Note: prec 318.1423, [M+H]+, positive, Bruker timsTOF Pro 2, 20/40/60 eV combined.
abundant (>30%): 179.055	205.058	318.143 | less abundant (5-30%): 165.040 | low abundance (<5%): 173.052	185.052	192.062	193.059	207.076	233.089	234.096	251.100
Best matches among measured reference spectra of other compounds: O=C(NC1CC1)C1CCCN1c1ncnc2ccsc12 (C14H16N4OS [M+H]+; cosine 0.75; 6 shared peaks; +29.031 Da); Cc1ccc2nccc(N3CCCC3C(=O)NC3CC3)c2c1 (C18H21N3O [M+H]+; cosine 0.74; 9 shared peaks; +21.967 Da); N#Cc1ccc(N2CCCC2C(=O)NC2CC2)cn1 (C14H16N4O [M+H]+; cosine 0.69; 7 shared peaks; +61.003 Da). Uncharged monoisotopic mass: 317.1340. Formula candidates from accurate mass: C17H17F2N3O (+3.3 ppm), C7H15F4N9O (+4.6 ppm), C10H23NO10 (+8.9 ppm); 37 CHNOPSFCl formulas within 10 ppm. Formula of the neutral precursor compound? C17H17F2N3O. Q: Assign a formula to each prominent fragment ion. 234.096 C13H12F2N2+; 233.089 C13H11F2N2+; 205.058 C11H7F2N2+; 193.059 C10H7F2N2+; 192.062 C11H8F2N+; 165.040 C9H5F2N+. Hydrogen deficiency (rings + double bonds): 10. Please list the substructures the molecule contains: amide; benzene ring; pyridine; pyrrolidine; aryl fluoride. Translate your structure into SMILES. c12cc(F)cc(F)c1nccc2N1CCCC1C(=O)NC1CC1.
